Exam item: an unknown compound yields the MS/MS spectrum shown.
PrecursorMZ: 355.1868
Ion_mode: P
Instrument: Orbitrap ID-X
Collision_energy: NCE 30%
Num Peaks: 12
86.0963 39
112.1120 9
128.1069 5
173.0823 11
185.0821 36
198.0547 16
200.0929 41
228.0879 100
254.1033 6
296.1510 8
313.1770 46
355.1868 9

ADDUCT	[M+H]+
NEUTRAL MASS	354.1804
PRECURSOR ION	C18H23N6O2+
FRAGMENTS	313.1770 C16H21N6O+; 228.0879 C11H10N5O+; 200.0929 C10H10N5+
NEUTRAL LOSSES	C2H2O (ketene) to 313.1770
FORMULA	C18H22N6O2
RDBE	11
GROUPS	amide, benzene ring
SMILES	CC(=O)NC(CC(C)C)c1nc(Cc2nncn2-c2ccccc2)no1
